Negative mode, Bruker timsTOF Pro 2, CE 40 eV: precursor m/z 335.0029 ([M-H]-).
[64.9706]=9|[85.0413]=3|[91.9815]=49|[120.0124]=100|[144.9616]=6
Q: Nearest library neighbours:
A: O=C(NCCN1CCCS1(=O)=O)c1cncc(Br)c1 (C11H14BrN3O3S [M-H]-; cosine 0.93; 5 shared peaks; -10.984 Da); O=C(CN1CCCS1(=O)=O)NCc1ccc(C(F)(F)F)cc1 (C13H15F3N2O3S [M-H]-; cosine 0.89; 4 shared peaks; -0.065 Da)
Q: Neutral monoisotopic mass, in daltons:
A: 336.0102
Q: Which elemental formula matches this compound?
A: C12H14Cl2N2O3S
Q: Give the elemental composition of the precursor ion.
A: C12H13Cl2N2O3S-
Q: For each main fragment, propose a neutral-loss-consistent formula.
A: 144.9616 C6H3Cl2-, 120.0124 C3H6NO2S-, 91.9815 CH2NO2S-, 64.9706 HO2S-
Q: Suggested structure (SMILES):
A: O=C(NCCN1CCCS1(=O)=O)c1cc(Cl)cc(Cl)c1
